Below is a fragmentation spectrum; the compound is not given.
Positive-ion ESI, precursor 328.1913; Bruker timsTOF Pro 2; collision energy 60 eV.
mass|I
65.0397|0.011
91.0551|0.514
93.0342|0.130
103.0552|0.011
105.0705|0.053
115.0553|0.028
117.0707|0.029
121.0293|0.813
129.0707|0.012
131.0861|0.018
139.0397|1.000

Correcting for [M+H]+, the parent compound comes out at 328.1913 - 1.0073 = 327.1840 Da.
10 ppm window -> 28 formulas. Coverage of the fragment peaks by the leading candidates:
C17H26FNO4 -1.7 ppm, 98%
C20H25NO3 +1.8 ppm, 100%
C15H26ClN5O +4.4 ppm, 98%
C14H26N5O2P +4.9 ppm, 100%
C17H29NO3S -8.5 ppm, 98%
Tied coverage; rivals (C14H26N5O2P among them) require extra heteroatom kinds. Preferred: C20H25NO3, +1.8 ppm, RDBE 9.
Formulas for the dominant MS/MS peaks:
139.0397 C7H7O3+, loss of C13H19N
121.0293 C7H5O2+, loss of C13H21NO
105.0705 C8H9+, loss of C12H17NO3
93.0342 C6H5O+, loss of C14H21NO2
91.0551 C7H7+, loss of C13H19NO3; benzyl/tropylium
Hit: [5-(4,4-dimethyl-3-phenylpiperidine-1-carbonyl)-2-methylfuran-3-yl]methanol, C20H25NO3, Cc1oc(C(=O)N2CCC(C)(C)C(c3ccccc3)C2)cc1CO
